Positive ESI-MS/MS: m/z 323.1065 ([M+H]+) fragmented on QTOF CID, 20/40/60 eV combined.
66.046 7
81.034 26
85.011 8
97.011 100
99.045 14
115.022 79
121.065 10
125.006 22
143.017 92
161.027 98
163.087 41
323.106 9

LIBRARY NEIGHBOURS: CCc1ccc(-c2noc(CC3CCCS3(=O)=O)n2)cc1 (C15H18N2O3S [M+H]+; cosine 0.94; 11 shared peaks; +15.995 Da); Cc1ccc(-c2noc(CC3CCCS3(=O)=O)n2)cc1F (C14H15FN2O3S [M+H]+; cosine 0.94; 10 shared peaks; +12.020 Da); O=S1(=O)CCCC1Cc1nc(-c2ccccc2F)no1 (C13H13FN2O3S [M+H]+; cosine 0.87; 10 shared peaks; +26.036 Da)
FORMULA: C15H18N2O4S
FRAGMENTS: 163.087 C9H11N2O+; 121.065 C8H9O+; 115.022 C5H7OS+
RDBE: 8
SMILES: COc1cc(C)cc(-c2noc(CC3CCCS3(=O)=O)n2)c1
